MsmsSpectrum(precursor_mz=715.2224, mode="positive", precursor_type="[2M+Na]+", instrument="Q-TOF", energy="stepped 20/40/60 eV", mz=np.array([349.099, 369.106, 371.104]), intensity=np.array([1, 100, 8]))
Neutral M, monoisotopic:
346.1163
Chemical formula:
C15H20F2N2O3S
